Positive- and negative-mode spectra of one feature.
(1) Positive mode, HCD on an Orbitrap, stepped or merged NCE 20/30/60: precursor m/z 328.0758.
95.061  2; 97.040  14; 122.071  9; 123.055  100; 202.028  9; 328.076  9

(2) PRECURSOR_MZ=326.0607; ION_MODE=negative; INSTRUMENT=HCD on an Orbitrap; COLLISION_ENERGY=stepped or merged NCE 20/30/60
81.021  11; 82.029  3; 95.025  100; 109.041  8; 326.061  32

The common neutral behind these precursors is 327.0685 from 328.0758 as [M+H]+, 327.0680 from 326.0607 as [M-H]-.
- Write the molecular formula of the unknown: C13H14FN3O4S
- Major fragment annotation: from the [M+H]+ precursor, 202.028 C6H8N3O3S+; 123.055 C6H7N2O+; 122.071 C6H8N3+; 97.040 C4H5N2O+
- Enter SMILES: COc1ccc(F)cc1S(=O)(=O)NCCn1ncccc1=O
